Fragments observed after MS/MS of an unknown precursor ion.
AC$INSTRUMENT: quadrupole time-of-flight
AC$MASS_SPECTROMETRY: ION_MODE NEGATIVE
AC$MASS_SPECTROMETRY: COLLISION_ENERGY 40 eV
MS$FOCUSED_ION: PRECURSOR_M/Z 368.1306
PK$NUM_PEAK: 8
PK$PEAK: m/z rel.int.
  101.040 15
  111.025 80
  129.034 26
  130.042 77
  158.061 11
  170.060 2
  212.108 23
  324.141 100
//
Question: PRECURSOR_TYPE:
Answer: [M-H]-
Question: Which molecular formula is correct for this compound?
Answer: C21H20FNO4
Question: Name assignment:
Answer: 5-{[4-(4-fluorophenoxy)piperidin-1-yl]methyl}-1-benzofuran-2-carboxylic acid
Question: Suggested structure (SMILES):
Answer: c12ccc(CN3CCC(Oc4ccc(F)cc4)CC3)cc1cc(C(=O)O)o2
